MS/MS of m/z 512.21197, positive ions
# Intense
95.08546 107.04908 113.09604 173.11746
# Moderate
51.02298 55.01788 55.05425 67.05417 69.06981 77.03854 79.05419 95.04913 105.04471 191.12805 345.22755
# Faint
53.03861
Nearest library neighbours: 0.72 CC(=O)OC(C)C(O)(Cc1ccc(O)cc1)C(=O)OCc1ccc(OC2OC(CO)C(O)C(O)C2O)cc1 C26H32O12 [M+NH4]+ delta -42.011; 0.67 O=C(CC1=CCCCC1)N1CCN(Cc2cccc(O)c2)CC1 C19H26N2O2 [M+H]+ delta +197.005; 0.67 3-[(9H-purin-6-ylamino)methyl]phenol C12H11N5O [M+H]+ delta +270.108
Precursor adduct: [M+NH4]+
Which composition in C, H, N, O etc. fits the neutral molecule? C24H30O11
Assign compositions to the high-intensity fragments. 107.04908 C7H7O+; 95.08546 C7H11+; 95.04913 C6H7O+; 79.05419 C6H7+; 77.03854 C6H5+; 67.05417 C5H7+; 55.01788 C3H3O+; 51.02298 C4H3+
Ring/double-bond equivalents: 10
Chemical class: Organic oxygen compounds > Organooxygen compounds > Carbohydrates and carbohydrate conjugates
Deduced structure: CC(O)C(O)(Cc1ccc(O)cc1)C(=O)OCc1ccc(OC2OC(CO)C(O)C(O)C2O)cc1
What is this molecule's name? challenge-204
Which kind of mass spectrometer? Orbitrap ID-X, MSn scans merged into one pseudo-MS2
Which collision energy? merged NCE 15/20/40/60
